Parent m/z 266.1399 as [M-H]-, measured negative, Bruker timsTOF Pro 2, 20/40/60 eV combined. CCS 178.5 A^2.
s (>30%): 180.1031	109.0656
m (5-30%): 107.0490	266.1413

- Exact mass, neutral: 267.1471
- State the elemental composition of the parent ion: C14H20NO4-
- Main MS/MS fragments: 180.1031 C10H14NO2-; 109.0656 C7H9O-; 107.0490 C7H7O-
- m/z 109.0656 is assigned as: C7H9O-
- Which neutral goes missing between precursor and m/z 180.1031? C4H6O2
- Formula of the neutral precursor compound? C14H21NO4
- Count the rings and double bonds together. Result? 5
- Moieties: carboxylic acid, amide, furan
- What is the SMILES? CCc1cc(C)c(C(=O)N(CC)CC(C)C(=O)O)o1
